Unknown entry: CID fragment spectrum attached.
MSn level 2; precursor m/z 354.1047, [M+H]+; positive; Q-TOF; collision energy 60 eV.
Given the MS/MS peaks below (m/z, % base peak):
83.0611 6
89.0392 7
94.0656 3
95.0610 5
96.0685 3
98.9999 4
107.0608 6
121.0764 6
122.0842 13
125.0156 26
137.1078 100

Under [M+H]+, neutral M equals 354.1047 - 1.0073 = 353.0974 Da.
Of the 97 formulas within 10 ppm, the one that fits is C16H20ClN3O2S (+2.7 ppm, RDBE 8).
The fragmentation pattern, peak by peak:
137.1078 C8H13N2+, loss of C8H8ClNO2S
125.0156 C7H6Cl+, loss of C9H15N3O2S; chlorobenzyl
122.0842 C7H10N2+, loss of C9H11ClNO2S
107.0608 C6H7N2+, loss of C10H14ClNO2S
89.0392 C7H5+, loss of C9H16ClN3O2S
We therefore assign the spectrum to c1(C2N(S(=O)(=O)c3c(C)cccc3Cl)CC2(C)C)nccn1C, a compound of formula C16H20ClN3O2S.
